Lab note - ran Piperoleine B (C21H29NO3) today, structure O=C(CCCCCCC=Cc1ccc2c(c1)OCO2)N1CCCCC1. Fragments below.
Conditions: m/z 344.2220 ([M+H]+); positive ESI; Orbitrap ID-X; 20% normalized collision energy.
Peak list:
84.0809[6] <C5H10N+>
86.0965[28] <C5H12N+>
98.0966[3] <C6H12N+>
135.0444[14] <C8H7O2+>
222.1860[6] <C14H24NO+>
344.2224[100] <C21H30NO3+>
